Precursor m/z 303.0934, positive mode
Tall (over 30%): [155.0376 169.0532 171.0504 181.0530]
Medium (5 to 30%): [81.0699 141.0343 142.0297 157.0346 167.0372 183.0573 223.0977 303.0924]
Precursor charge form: [M+H]+
Mass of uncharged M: 302.0856
Q: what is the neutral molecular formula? C13H19ClN2O2S
2D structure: Cc1ccnc(N2CCCC(CS(C)(=O)=O)C2)c1Cl
Compound: 3-chloro-2-[3-(methanesulfonylmethyl)piperidin-1-yl]-4-methylpyridine
Instrument: Bruker timsTOF Pro 2
Energy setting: 40 eV
Collision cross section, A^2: 161.7
